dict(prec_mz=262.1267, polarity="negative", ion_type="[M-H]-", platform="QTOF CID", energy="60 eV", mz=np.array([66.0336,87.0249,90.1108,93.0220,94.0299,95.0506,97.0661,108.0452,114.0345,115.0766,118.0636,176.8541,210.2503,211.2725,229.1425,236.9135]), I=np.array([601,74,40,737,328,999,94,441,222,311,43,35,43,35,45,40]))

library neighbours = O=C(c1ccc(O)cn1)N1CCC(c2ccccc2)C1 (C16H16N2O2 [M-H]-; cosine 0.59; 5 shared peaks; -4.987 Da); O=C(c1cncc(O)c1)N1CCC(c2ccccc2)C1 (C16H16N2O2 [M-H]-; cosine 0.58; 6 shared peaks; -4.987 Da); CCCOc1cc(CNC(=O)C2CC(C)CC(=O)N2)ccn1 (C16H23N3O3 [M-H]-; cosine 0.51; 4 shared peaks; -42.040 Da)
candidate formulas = C12H19F2NO3 (+2.6 ppm), C10H16F3N5 (-6.9 ppm), C15H18FNO2 (+6.9 ppm); 6 CHNOPSFCl formulas within 10 ppm
formula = C12H19F2NO3
precursor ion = C12H18F2NO3-
fragments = 108.0452 C6H6NO-, 95.0506 C6H7O-, 94.0299 C5H4NO-, 93.0220 C5H3NO-, 66.0336 C4H4N-
groups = carboxylic acid; amide
smiles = CC(C)CC(CNC(=O)C1(C)CC1(F)F)C(=O)O
